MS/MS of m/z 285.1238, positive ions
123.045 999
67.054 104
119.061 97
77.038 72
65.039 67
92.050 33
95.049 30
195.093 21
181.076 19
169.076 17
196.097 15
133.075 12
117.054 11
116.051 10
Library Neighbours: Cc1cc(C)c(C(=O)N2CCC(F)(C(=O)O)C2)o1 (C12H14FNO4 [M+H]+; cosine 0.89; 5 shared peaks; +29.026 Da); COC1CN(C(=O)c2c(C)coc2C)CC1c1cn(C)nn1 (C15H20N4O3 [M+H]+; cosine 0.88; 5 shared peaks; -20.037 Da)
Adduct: [M+H]+
Candidate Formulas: C9H22ClN4O2P (-1.3 ppm), C16H16N2O3 (+1.5 ppm), C11H22FO5P (-8.3 ppm); 32 CHNOPSFCl formulas within 10 ppm
Formula: C16H16N2O3
Fragments: 123.045 C7H7O2+, 119.061 C7H7N2+, 77.038 C6H5+, 67.054 C5H7+, 65.039 C5H5+
Smiles: N1C(=O)C(C)N(C(=O)c2oc(C)cc2C)c2ccccc21
Instrument: Bruker timsTOF Pro 2
Collision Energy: 60 eV
Ccs: 163.6
